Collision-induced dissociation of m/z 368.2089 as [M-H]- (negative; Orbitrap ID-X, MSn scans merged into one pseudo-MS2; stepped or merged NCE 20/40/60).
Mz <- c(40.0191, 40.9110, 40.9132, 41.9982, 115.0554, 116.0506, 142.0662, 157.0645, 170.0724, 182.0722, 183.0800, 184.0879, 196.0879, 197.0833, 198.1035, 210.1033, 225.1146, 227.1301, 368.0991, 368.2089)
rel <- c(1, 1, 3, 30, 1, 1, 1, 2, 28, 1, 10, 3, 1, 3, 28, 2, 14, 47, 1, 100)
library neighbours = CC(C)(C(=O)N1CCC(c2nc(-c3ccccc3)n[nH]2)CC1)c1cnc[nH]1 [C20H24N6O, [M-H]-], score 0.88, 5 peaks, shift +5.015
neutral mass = 369.2165
candidate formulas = C16H32FNO7 (-0.3 ppm), C20H27N5O2 (-0.8 ppm), C19H31NO6 (+2.8 ppm), C17H33F2NO3S (+3.4 ppm), C14H33Cl2N7 (-3.4 ppm); 16 CHNOPSFCl formulas within 5 ppm
formula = C20H27N5O2
fragments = 227.1301 C13H15N4-, 225.1146 C13H13N4-, 198.1035 C12H12N3-, 183.0800 C11H9N3-, 170.0724 C10H8N3-, 41.9982 CNO-
smiles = CN(C(=O)N1CCC(c2nc(-c3ccccc3)n[nH]2)CC1)C1CCOCC1
